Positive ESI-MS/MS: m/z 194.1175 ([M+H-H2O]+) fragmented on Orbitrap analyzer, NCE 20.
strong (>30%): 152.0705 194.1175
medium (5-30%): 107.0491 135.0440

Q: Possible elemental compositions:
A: C11H17NO3 (-0.3 ppm), C9H19F2NS (+0.8 ppm), C6H18ClN5O (+3.8 ppm), C5H18N5O2P (+4.6 ppm)
Q: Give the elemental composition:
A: C11H17NO3
Q: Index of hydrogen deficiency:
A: 4
Q: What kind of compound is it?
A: Phenols / Benzenediols
Q: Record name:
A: Isoproterenol
Q: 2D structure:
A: CC(C)NCC(O)c1ccc(O)c(O)c1
